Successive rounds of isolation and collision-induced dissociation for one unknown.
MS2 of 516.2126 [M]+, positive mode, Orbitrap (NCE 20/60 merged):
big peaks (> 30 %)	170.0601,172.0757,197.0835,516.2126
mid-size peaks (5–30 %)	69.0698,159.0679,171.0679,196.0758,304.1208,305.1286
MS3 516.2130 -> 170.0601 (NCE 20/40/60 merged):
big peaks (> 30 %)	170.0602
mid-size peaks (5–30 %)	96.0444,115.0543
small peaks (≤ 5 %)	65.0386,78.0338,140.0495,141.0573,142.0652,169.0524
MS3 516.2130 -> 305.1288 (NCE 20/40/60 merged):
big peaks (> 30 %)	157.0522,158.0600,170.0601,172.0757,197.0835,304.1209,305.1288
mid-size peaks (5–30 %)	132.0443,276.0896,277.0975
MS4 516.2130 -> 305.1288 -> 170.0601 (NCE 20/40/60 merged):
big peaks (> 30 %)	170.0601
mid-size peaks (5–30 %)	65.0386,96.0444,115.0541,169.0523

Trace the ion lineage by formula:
C29H30N3O6+ -(C18H22N2O5)-> C11H8NO+
C29H30N3O6+ -(C10H13NO4)-> C19H17N2O2+ -(C8H9NO)-> C11H8NO+
{"formula": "C29H30N3O6+", "smiles": "CCN1C(=CC=Cc2oc3ccccc3[n+]2CCCCCC(=O)ON2C(=O)CCC2=O)Oc2ccccc21", "name": "CY2-SE"}
